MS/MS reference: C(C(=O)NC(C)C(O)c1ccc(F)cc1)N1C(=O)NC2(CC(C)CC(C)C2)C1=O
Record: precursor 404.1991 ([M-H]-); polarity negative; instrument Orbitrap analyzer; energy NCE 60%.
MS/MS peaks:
{"Mz": [41.9981,195.1134,209.1285], "I": [100,45,22], "ion": ["CNO-","C10H15N2O2-","C11H17N2O2-"]}
